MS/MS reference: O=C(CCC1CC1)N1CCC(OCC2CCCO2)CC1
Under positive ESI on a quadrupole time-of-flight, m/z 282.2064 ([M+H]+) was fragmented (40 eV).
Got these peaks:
mass 82.066 | abundance 0.04 | annotation C5H8N+; mass 84.081 | abundance 1.00 | annotation C5H10N+; mass 85.065 | abundance 0.02 | annotation C5H9O+; mass 110.060 | abundance 0.07 | annotation C6H8NO+; mass 126.092 | abundance 0.03 | annotation C7H12NO+; mass 180.139 | abundance 0.07 | annotation C11H18NO+; mass 282.208 | abundance 0.03 | annotation C16H28NO3+
CCS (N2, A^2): 167.1
